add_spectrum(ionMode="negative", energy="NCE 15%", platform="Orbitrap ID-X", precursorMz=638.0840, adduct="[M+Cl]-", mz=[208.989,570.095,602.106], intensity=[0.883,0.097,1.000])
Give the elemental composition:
C27H23F6NO6S
Main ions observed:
602.106 C27H22F6NO6S-; 208.989 C7H4F3O2S-
Compound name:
Cintirorgon
Structure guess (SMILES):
CC(C)(CC1CN(S(=O)(=O)c2cccc(C(F)(F)F)c2)c2cc(-c3cc(F)cc(OC(F)F)c3)ccc2O1)C(=O)O
